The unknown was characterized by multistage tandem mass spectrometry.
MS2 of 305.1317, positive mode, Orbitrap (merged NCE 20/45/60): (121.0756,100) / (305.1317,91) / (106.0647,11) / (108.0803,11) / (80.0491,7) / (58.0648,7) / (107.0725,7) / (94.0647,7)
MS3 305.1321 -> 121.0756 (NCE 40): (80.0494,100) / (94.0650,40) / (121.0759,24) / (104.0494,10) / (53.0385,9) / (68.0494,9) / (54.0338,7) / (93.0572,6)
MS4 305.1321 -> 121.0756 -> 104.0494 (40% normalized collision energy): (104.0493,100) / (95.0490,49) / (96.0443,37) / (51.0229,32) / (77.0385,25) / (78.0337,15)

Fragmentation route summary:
C16H21N2O2S+ -(C9H12O2S)-> C7H9N2+ -(H3N)-> C7H6N+
1. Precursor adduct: [M+H]+
2. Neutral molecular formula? C16H20N2O2S
3. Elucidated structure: Cc1ccc(C)c(S(=O)(=O)N(C)C(C)c2cccnc2)c1
